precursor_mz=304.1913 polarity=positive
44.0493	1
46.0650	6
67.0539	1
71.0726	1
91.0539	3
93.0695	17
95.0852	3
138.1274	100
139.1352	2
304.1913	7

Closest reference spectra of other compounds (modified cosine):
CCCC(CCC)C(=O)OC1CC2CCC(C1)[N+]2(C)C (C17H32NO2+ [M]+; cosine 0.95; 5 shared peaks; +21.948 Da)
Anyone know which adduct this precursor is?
[M]+
From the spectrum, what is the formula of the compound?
C18H26NO3+
What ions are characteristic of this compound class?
91.0539 = benzyl/tropylium
Identity:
Methylatropine
Can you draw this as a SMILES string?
C[N+]1(C)C2CCC1CC(OC(=O)C(CO)c1ccccc1)C2
MS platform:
Orbitrap ID-X
Collision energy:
NCE 45
